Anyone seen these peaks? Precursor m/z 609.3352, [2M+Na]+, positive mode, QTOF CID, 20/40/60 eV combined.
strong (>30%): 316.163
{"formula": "C15H23N3O3", "precursor_ion": "C30H46N6NaO6+", "fragments": "316.163 C15H23N3NaO3+"}
